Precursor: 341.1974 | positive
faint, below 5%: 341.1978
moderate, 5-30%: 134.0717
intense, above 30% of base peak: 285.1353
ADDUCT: [M+H]+
FORMULA: C19H24N4O2
PRECURSOR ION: C19H25N4O2+
SMILES: Cc1noc(C)c1CCC(=O)Nc1nc2ccccc2n1C(C)(C)C
INSTRUMENT: Bruker timsTOF Pro 2
COLLISION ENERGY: 20 eV
CCS: 176.1
